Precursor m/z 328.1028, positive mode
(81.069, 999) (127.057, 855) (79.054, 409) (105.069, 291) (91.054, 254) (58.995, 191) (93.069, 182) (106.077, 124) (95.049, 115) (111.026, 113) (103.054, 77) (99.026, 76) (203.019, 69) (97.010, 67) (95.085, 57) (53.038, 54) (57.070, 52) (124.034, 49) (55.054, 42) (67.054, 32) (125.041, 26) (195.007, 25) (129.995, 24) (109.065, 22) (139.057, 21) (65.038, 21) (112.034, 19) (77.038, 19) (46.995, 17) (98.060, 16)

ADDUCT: [M+H]+
FORMULA: C15H21NO3S2
FRAGMENTS: 127.057 C7H11S+, 81.069 C6H9+, 79.054 C6H7+
GROUPS: amide; sulfonamide; thiophene
SMILES: CC(C)(C)c1ccc(S(=O)(=O)NC(=O)C2CC=CCC2)s1
INSTRUMENT: Orbitrap ID-X
COLLISION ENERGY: 60% (normalized)
